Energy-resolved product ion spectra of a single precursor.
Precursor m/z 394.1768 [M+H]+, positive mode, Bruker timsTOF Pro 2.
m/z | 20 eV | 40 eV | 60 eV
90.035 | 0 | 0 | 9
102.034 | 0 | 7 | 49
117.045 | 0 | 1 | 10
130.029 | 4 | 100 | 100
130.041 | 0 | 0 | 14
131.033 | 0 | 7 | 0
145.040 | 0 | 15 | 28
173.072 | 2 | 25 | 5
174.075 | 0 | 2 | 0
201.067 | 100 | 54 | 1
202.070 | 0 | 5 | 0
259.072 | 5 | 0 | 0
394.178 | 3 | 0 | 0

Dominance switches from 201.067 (C11H9N2O2+) to 130.029 (C8H4NO+) across the collision energy range.
FRAGMENTS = 201.067 C11H9N2O2+; 173.072 C10H9N2O+; 145.040 C8H5N2O+; 130.029 C8H4NO+; 102.034 C7H4N+
FORMULA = C22H23N3O4
SMILES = CCc1cccc(C)c1NC(=O)COC(=O)c1nn(CC)c(=O)c2ccccc12
